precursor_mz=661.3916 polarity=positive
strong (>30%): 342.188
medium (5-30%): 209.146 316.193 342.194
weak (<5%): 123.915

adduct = [2M+Na]+
formula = C16H25N5O2
precursor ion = C32H50N10NaO4+
instrument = Bruker timsTOF Pro 2
collision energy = 60 eV
ccs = 247.9
